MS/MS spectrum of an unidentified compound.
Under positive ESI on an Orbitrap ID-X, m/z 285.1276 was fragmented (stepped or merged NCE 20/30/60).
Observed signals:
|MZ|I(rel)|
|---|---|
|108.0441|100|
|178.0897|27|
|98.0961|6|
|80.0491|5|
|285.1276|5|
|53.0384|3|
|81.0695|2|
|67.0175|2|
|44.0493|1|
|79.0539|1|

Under [M+H]+, neutral M equals 285.1276 - 1.0073 = 284.1203 Da.
Accurate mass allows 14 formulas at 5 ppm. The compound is C13H20N2O3S (+3.0 ppm, 5 rings plus double bonds).
Main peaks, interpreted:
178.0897 C7H16NO2S+, loss of C6H5NO
108.0441 C6H6NO+, loss of C7H15NO2S
98.0961 C6H12N+, loss of C7H9NO3S
80.0491 C5H6N+, loss of C8H15NO3S
Each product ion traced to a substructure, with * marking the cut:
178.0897 *N1CCCC(S(C)(=O)=O)CC1
108.0441 *C(=O)c1cc[nH]c1C
98.0961 *C1CCCN(*)CC1
80.0491 *c1cc[nH]c1C
Spectrum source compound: Cc1[nH]ccc1C(=O)N1CCCC(S(C)(=O)=O)CC1, C13H20N2O3S.
